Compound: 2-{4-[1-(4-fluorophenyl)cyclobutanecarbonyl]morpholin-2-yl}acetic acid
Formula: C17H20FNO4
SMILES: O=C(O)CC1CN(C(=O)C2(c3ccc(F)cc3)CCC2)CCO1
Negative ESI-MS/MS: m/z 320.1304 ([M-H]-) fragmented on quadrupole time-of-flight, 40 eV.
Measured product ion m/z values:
strong (>30%): 149.0776 [C10H10F-]
medium (5-30%): 218.0965 193.0629 111.0246
CCS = 182.8
